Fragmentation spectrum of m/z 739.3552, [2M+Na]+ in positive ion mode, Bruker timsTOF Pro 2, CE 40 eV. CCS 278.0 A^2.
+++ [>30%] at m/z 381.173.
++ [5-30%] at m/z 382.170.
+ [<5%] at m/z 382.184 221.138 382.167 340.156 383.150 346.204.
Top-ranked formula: C19H26N4OS. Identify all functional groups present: amide, tertiary amine, thioether, benzene ring, piperidine, imidazole. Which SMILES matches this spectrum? O=C(NC1CCCN(CC)C1)c1cccc(CSc2nccn2C)c1. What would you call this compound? N-(1-ethylpiperidin-3-yl)-3-{[(1-methyl-1H-imidazol-2-yl)sulfanyl]methyl}benzamide.
